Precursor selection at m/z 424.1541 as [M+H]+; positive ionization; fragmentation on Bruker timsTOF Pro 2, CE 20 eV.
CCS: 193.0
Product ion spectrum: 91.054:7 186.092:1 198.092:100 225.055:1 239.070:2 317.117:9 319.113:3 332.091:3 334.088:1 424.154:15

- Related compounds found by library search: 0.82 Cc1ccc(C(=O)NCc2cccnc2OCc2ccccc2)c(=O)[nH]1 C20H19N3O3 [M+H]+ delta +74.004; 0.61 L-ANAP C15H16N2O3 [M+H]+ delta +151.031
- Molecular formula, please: C22H22ClN5O2
- Fragment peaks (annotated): 198.092 C13H12NO+, 91.054 C7H7+
- Loss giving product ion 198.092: C9H11ClN4O
- Signature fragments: 91.054 = benzyl/tropylium
- Can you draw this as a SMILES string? O=C(NCc1cccnc1OCc1ccccc1)c1nc(N2CCCC2)ncc1Cl
